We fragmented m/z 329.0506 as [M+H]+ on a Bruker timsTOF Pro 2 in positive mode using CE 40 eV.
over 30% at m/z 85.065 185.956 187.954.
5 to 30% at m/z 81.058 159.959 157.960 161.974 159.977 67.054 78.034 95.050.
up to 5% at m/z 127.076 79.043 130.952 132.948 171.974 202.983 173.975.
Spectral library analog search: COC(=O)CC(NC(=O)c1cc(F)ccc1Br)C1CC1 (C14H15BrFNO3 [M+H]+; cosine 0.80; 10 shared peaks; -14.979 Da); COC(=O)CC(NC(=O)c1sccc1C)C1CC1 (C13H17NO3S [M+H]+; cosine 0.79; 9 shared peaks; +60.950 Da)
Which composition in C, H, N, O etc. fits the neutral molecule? C13H17BrN2O3
Exercise: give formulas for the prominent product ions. 185.956 C6H5BrNO+; 159.977 C5H7BrN+; 157.960 C5H5BrN+; 95.050 C6H7O+; 85.065 C5H9O+; 81.058 C5H7N+; 78.034 C5H4N+; 67.054 C5H7+
Lost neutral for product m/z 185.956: C7H13NO2
Does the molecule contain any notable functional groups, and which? ester, amide, methoxy, aryl bromide
Proposed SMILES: COC(=O)CC(NC(=O)c1cc(Br)cn1C)C1CC1
